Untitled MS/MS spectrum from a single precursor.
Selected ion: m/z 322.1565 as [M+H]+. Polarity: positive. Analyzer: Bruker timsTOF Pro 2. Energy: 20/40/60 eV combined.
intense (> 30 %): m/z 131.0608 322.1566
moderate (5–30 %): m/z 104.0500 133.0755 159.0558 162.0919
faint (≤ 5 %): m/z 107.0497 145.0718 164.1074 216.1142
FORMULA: C19H19N3O2
SMILES: CC1COc2ccccc2CN1C(=O)Cc1c[nH]c2ncccc12
